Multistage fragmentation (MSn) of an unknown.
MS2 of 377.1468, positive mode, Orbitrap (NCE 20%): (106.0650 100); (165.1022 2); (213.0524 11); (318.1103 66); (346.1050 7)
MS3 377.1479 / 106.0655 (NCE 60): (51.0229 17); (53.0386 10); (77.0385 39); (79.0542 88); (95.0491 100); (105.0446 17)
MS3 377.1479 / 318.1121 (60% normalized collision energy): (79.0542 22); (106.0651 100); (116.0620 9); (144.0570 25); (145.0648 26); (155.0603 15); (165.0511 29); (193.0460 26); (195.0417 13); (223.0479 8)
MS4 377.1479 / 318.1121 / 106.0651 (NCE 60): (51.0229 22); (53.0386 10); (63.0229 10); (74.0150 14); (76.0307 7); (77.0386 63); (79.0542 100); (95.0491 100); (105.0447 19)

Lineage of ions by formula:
C20H20F3N2O2+, minus C13H12F3NO2 gives C7H8N+
C20H20F3N2O2+, minus C2H5NO gives C18H15F3NO+, minus C11H7F3O gives C7H8N+
{"adduct": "[M+H]+", "formula": "C20H19F3N2O2", "smiles": "c1cc(C2CC2C(=O)NC(C(=O)NC)c2ccccc2)ccc1C(F)(F)F"}
